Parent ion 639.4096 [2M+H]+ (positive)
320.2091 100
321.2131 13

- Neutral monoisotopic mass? 319.2008
- Formula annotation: C16H25N5O2
- Major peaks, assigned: 320.2091 C16H26N5O2+
- Equivalents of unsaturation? 7
- Instrument: Bruker timsTOF Pro 2
- Which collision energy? 20 eV
- Collision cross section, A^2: 253.8
